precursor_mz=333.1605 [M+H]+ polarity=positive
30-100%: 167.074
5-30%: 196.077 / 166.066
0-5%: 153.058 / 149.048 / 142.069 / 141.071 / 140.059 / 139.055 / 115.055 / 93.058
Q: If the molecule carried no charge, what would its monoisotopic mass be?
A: 332.1525
Q: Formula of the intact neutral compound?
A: C21H20N2O2
Q: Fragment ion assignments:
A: 196.077 C13H10NO+, 167.074 C12H9N+, 166.066 C12H8N+, 153.058 C11H7N+
Q: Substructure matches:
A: amide; methoxy; benzene ring; pyridine
Q: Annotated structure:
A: COc1ccc(C)cc1NC(=O)c1cccc(-c2ccccn2)c1C
Q: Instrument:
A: Bruker timsTOF Pro 2
Q: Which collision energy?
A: 60 eV
Q: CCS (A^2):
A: 192.4
